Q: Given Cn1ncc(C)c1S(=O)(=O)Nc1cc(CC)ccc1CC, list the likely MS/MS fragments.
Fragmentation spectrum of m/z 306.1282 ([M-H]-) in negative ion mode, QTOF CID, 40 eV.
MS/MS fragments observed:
peak 63.9623 / 3; peak 68.0503 / 6; peak 95.0616 / 100; peak 96.0325 / 4; peak 148.1132 / 59; peak 158.0153 / 8; peak 159.0241 / 67; peak 226.1355 / 6; peak 242.1664 / 13; peak 276.0827 / 9; peak 291.1062 / 5; peak 306.1292 / 100
CCS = 169.8
